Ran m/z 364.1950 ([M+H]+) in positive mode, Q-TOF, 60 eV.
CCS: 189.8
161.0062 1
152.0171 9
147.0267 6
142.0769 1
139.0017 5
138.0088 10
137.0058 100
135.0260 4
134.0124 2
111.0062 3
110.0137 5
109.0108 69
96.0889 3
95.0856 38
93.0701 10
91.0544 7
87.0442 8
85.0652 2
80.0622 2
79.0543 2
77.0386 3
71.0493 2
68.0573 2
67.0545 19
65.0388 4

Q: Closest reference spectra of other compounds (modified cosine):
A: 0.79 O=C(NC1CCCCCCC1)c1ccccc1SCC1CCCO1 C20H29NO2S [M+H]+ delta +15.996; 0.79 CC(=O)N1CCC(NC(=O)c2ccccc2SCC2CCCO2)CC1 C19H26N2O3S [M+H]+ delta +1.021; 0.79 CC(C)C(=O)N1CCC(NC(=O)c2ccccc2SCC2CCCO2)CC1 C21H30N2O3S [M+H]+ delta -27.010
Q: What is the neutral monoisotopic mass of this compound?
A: 363.1868
Q: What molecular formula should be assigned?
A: C20H29NO3S
Q: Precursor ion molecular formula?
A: C20H30NO3S+
Q: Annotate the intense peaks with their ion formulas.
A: 152.0171 C7H6NOS+, 147.0267 C9H7S+, 137.0058 C7H5OS+, 109.0108 C6H5S+, 95.0856 C7H11+, 93.0701 C7H9+, 91.0544 C7H7+, 67.0545 C5H7+
Q: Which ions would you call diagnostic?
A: 77.0386 = phenyl
Q: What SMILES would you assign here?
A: COC1C(C)C(NC(=O)c2ccccc2SCC2CCCO2)C1(C)C
